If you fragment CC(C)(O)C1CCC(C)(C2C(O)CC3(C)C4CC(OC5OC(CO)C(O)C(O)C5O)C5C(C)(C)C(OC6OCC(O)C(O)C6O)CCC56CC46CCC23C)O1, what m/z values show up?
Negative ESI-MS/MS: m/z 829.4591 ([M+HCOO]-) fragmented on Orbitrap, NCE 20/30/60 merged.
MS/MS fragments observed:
71.013:49[C3H3O2-] 89.024:100[C3H5O3-] 101.024:98[C4H5O3-] 113.024:53[C5H5O3-] 119.034:78[C4H7O4-] 161.045:68[C6H9O5-] 829.455:53
